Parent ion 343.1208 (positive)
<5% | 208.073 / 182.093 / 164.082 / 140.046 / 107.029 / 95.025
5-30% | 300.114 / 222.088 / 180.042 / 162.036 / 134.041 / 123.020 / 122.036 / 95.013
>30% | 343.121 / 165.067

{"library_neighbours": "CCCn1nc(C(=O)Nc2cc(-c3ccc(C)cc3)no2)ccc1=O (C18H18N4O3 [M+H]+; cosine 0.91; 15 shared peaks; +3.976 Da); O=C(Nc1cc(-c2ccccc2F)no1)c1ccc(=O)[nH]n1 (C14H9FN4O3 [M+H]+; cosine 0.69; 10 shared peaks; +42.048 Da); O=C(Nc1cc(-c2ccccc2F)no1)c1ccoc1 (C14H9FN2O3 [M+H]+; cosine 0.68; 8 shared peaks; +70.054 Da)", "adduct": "[M+H]+", "formula": "C17H15FN4O3", "smiles": "c1ccc(-c2cc(NC(=O)c3ccc(=O)n(CCC)n3)on2)c(F)c1", "instrument": "Bruker timsTOF Pro 2", "collision_energy": "stepped 20/40/60 eV", "ccs": "183.6"}
